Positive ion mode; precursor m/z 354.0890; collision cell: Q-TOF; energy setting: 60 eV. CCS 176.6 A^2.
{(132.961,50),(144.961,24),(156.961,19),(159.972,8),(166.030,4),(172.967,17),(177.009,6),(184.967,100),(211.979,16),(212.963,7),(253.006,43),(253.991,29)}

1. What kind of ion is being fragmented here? [M+H]+
2. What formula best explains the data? C15H17Cl2N5O
3. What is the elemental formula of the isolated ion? C15H18Cl2N5O+
4. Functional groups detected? amide, secondary amine, benzene ring, piperazine, aryl chloride
5. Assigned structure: Cc1nc(C(=O)N2CCNCC2C)nn1-c1c(Cl)cccc1Cl
